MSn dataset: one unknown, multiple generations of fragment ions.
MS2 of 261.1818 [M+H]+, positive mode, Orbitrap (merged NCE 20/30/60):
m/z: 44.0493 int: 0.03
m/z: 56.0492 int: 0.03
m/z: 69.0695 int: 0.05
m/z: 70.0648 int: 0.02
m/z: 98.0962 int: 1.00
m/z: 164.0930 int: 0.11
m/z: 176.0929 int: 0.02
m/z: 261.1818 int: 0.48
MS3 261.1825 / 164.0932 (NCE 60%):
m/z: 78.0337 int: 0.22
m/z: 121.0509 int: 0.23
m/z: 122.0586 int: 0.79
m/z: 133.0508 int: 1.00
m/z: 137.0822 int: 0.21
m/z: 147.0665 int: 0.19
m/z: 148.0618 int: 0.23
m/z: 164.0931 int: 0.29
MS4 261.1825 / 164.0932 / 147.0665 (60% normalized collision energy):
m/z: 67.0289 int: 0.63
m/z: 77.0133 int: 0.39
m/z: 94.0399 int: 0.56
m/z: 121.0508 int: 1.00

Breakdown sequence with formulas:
C13H21N6+, minus C6H11N gives C7H10N5+, minus H3N gives C7H7N4+
Formula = C13H20N6
Smiles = CN(CC1CCNCC1)c1ncnc2c1cnn2C
